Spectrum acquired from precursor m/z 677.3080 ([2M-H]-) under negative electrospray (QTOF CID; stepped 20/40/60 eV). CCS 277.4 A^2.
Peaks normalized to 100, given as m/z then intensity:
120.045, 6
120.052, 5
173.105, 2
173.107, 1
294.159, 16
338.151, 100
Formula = C19H21N3O3
Precursor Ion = C38H41N6O6-
Fragments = 338.151 C19H20N3O3-; 294.159 C18H20N3O-; 120.045 C7H6NO-
Groups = carboxylic acid; amide; benzene ring; pyridine; piperidine
Smiles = O=C(O)c1ccc(C(=O)NCC2CCN(c3ccncc3)CC2)cc1
